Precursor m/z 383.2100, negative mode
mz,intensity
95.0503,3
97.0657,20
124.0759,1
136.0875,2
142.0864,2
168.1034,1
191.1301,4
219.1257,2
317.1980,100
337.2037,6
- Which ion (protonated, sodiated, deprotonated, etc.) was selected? [M+HCOO]-
- Formula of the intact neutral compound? C17H27FN4O2
- Product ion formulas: 337.2037 C17H26FN4O2-; 317.1980 C17H25N4O2-; 191.1301 C10H15N4-; 97.0657 C6H9O-; 95.0503 C6H7O-
- NEUTRAL_LOSSES: CH2O2 (formic acid from the adduct) to 337.2037
- Structure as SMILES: Cn1ccnc1CN1CC(F)CC1CNC(=O)C1(O)CCCCC1
- MS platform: Bruker timsTOF Pro 2
- Energy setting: 40 eV
- Collision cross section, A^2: 190.9
